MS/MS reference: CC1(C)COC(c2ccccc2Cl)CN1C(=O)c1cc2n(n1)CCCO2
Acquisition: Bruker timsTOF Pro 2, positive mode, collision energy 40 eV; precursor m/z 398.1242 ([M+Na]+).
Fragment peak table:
strong (>30%): 204.075 [C8H11N3NaO2+] 230.089 [C10H13N3NaO2+] 259.117
medium (5-30%): 97.076 [C5H9N2+] 161.032 [C6H6N2NaO2+] 231.100 244.093 398.130
weak (<5%): 124.041 178.059 222.094
Collision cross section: 198.0
